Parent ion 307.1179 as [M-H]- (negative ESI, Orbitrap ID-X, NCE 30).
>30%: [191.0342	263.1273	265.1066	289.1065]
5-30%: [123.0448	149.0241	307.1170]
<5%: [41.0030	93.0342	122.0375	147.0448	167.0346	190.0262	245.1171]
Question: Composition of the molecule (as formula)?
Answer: C16H20O6
Question: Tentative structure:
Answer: CC1CCCC(O)CC(=O)c2c(O)cc(O)cc2CC(=O)O1
